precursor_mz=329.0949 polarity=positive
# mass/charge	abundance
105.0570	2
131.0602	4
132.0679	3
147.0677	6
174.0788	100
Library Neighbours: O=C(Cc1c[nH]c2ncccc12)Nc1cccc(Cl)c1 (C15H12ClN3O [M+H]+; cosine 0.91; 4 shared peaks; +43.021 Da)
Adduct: [M+H]+
Candidate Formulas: C18H9FN6 (+1.1 ppm), C17H16N2O3S (-1.6 ppm), C11H19Cl2FN4O2 (+2.2 ppm), C10H18F5O4P (+4.1 ppm); 41 CHNOPSFCl formulas within 5 ppm
Formula: C17H16N2O3S
Fragments: 174.0788 C10H10N2O+; 131.0602 C8H7N2+
Smiles: Cc1ncc(-c2ccc(NS(=O)(=O)c3ccccc3C)cc2)o1
Instrument: Orbitrap ID-X
Collision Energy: NCE 45%
